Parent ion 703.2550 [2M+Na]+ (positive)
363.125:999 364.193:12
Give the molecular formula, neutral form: C18H17FN4O2. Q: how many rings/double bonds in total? 12. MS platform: Bruker timsTOF Pro 2. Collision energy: 20 eV. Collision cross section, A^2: 254.1.
